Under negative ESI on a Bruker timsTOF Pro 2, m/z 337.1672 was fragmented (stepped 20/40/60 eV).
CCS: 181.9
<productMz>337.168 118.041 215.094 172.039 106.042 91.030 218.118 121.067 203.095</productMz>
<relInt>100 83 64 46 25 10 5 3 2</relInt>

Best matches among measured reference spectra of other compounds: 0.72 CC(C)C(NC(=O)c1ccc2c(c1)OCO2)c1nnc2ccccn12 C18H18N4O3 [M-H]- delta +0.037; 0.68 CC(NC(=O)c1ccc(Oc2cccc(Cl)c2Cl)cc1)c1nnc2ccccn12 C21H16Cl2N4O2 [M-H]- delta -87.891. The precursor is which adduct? [M-H]-. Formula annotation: C19H22N4O2. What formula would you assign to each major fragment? 218.118 C13H16NO2-, 215.094 C11H11N4O-, 118.041 C6H4N3-. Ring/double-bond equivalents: 11. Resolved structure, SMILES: O(C)c1ccc(CC(=O)NC(c2nnc3ccccn23)C(C)C)cc1.
